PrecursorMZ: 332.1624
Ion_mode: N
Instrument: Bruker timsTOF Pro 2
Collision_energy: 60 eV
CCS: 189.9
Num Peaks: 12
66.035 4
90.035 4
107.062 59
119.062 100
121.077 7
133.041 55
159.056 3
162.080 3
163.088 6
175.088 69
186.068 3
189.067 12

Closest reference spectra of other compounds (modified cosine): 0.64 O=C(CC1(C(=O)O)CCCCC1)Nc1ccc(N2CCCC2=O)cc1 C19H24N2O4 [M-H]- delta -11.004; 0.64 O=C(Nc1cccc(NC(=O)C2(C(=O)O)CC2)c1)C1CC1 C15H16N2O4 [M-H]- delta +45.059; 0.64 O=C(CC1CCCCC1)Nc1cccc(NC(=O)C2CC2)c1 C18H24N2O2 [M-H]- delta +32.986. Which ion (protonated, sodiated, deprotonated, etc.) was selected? [M-H]-. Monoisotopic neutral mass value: 333.1689. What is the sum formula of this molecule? C17H23N3O4. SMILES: CCC(=O)Nc1cccc(NC(=O)C2CCCN(C(=O)OC)C2)c1.
